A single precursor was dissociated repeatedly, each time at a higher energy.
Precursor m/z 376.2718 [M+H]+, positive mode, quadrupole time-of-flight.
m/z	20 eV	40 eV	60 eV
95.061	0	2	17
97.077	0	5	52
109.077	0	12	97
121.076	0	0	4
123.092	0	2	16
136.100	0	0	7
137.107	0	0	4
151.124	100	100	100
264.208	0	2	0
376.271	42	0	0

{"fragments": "151.124 C9H15N2+; 123.092 C7H11N2+; 109.077 C6H9N2+; 97.077 C5H9N2+; 95.061 C5H7N2+", "formula": "C20H33N5O2", "smiles": "CC(C)c1noc(C(NCc2cn(C)nc2C(C)(C)C)C2CCOCC2)n1"}
